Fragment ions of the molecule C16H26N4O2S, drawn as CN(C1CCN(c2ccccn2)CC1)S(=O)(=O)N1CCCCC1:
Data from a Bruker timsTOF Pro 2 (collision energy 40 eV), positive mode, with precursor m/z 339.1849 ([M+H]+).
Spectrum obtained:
78.0343:45[C5H4N+] 107.0613:999[C6H7N2+] 133.0770:141[C8H9N2+] 161.1082:288[C10H13N2+]
